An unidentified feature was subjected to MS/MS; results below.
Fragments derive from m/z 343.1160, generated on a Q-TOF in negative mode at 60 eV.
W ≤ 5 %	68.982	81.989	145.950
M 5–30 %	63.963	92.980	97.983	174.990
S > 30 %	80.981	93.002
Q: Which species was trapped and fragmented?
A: [M-H]-
Q: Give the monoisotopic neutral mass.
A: 344.1228
Q: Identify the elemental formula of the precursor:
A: C15H23N2O3S2-
Q: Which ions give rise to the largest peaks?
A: 174.990 C6H7O2S2-, 145.950 C4H2O2S2-, 93.002 C2H5O2S-, 92.980 C5HS-, 80.981 C4HS-, 63.963 O2S-
Q: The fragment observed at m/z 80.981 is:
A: C4HS-
Q: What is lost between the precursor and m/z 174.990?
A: C9H16N2O
Q: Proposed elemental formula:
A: C15H24N2O3S2
Q: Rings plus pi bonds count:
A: 5
Q: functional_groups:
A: urea; thiophene
Q: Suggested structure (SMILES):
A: CCS(=O)(=O)c1ccc(CNC(=O)N2CCCCCC2C)s1
Q: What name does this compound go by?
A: N-{[5-(ethanesulfonyl)thiophen-2-yl]methyl}-2-methylazepane-1-carboxamide
